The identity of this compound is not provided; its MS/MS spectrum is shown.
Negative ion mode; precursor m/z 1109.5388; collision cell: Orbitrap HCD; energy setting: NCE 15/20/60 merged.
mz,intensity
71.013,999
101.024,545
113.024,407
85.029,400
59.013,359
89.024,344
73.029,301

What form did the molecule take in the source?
[M+HCOO]-
From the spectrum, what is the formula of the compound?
C51H84O23
Can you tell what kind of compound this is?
Lipids and lipid-like molecules / Steroids and steroid derivatives
In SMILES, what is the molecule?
CC(CCC1(O)OC2CC3C4CC=C5CC(OC6OC(CO)C(O)C(OC7OC(CO)C(O)C(O)C7O)C6OC6OC(C)C(O)C(O)C6O)CCC5(C)C4CCC3(C)C2C1C)COC1OC(CO)C(O)C(O)C1O
Any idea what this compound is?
Protogracillin
